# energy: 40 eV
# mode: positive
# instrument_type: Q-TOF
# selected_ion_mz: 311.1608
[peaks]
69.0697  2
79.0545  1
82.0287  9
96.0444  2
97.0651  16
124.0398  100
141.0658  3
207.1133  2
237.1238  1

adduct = [M+H]+
formula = C15H22N2O5
smiles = CCOC(=O)C(NC(=O)c1nc(C)oc1C)C1CCOCC1
